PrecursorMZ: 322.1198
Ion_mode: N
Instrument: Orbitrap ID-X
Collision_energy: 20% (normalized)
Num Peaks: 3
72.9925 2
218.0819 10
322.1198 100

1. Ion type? [M-H]-
2. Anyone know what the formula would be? C18H17N3O3
3. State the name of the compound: 3-(2-METHOXYPHENYL)-N-[3-(PYRIDIN-3-YL)-1,2-OXAZOL-5-YL]PROPANAMIDE
4. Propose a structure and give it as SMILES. COc1ccccc1CCC(=O)Nc1cc(-c2cccnc2)no1
